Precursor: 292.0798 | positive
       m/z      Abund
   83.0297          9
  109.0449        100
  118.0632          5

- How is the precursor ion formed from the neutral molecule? [M+H-NH3]+
- What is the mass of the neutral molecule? 308.0995
- Which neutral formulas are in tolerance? C15H17FN2O2S (-1.3 ppm), C12H15F3N2O4 (+2.2 ppm), C9H20Cl2F2N4O (+2.8 ppm), C15H14F6 (-2.9 ppm), C10H13ClN10 (-7.3 ppm); 54 CHNOPSFCl formulas within 10 ppm
- From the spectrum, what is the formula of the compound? C15H17FN2O2S
- Precursor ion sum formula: C15H15FNO2S+
- Informative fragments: 109.0449 = fluorobenzyl
- Proposed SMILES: c1cc(F)c(C)c(S(=O)(=O)NCC(N)c2ccccc2)c1
- Instrument: Bruker timsTOF Pro 2
- Energy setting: 40 eV
- CCS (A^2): 160.7
